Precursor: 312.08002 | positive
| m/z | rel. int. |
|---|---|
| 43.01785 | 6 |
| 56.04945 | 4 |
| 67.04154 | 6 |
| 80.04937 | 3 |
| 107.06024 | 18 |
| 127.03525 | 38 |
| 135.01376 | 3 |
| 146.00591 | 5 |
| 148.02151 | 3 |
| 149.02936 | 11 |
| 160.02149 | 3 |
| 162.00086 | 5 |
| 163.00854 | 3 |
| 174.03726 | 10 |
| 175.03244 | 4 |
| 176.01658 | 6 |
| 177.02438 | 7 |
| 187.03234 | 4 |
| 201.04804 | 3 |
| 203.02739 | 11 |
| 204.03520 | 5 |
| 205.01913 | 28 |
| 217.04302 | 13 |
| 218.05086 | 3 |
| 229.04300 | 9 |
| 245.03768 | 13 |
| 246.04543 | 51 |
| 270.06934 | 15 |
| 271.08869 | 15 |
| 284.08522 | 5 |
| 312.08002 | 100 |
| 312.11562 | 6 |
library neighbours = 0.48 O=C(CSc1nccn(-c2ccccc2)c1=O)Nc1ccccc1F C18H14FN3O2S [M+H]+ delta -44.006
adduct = [M+H]+
candidate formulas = C16H13N3O2S (-0.3 ppm), C15H15ClFNO3 (+0.9 ppm), C8H17N5O4S2 (+1.8 ppm); 30 CHNOPSFCl formulas within 5 ppm
formula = C16H13N3O2S
rdbe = 12
groups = furan; thiophene; pyrimidine
smiles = Cc1ccc(-c2csc3nc(C)n(-n4cccc4)c(=O)c23)o1
instrument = Orbitrap ID-X
collision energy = stepped or merged NCE 20/30/60
